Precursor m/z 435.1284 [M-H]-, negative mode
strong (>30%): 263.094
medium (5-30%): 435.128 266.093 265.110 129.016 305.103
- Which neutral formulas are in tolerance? C19H27Cl2F5O (-0.5 ppm), C23H18F2N4O3 (+2.2 ppm), C21H24O10 (-2.9 ppm), C14H23F2N8O2PS (-3.1 ppm), C12H26FN4O10P (-3.2 ppm); 129 CHNOPSFCl formulas within 5 ppm
- Determine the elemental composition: C23H18F2N4O3
- Which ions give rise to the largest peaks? 305.103 C17H13N4O2-; 265.110 C15H13N4O-; 263.094 C15H11N4O-; 129.016 C6H3F2O-
- SMILES: c1c(OCC(=O)N2CCc3c(nc4cc(-c5ccccc5)[nH]n4c3=O)C2)ccc(F)c1F
- What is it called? 6-[2-(3,4-difluorophenoxy)acetyl]-2-phenyl-5,6,7,8-tetrahydropyrazolo[1,5-a]pyrido[3,4-d]pyrimidin-9(1H)-one
- Which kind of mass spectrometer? Orbitrap ID-X
- CE: NCE 45
